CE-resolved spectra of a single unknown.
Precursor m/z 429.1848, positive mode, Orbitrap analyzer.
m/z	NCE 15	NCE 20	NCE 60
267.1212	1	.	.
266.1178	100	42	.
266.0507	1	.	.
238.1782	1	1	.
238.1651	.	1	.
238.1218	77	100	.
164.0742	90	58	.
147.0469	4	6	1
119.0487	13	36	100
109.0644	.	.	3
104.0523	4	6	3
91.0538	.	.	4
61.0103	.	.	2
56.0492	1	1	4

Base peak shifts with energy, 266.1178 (C17H16NO2+) first, then 119.0487 (C8H7O+) at the top of the ramp.
Question: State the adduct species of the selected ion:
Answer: [M+H]+
Question: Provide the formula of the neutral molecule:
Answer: C23H28N2O4S
Question: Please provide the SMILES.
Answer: COC(=O)C(CCSC)NC(=O)C(Cc1ccccc1)NC(=O)c1ccc(C)cc1
